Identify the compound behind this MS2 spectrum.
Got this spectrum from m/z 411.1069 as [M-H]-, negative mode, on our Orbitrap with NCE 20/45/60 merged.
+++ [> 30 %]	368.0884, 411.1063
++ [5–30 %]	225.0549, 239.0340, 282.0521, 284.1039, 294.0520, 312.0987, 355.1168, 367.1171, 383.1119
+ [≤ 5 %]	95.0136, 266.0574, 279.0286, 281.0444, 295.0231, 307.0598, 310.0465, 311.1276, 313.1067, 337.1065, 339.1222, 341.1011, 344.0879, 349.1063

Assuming [M-H]-, subtracting the adduct gives 411.1069 + 1.0073 = 412.1142 Da for the neutral.
112 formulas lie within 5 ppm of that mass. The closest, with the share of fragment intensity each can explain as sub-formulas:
C12H22Cl2N8O4 +0.2 ppm, 66%
C15H17FN6O7 -0.2 ppm, 66%
C15H23ClF2N4O3S -1.4 ppm, 68%
C16H21N4O7P -1.5 ppm, 71%
C22H20O8 -4.0 ppm, 100%
C22H20O8 was retained as the molecular formula: -4.0 ppm, RDBE 13, best fragment agreement.
With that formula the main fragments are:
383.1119 C21H19O7-, loss of carbon monoxide (CO)
368.0884 C20H16O7-, loss of C2H3O
367.1171 C21H19O6-, loss of CO2
355.1168 C20H19O6-, loss of C2O2
312.0987 C18H16O5-, loss of C4H3O3
294.0520 C17H10O5-, loss of C5H9O3
282.0521 C16H10O5-, loss of C6H9O3
239.0340 C14H7O4-, loss of C8H12O4
225.0549 C14H9O3-, loss of C8H10O5
Substructure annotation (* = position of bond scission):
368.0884 *C1Oc2cc3oc4c(CCC(C)(C)O)ccc(O)c4c(=O)c3c(O)c2C1(*)O
312.0987 *c1cc2oc3c(CCC(C)(C)O)ccc(O)c3c(=O)c2c(O)c1*
Best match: Austocystin D (C22H20O8), SMILES C12OC=CC1(O)c1c(cc3oc4c(CCC(C)(C)O)ccc(O)c4c(=O)c3c1O)O2
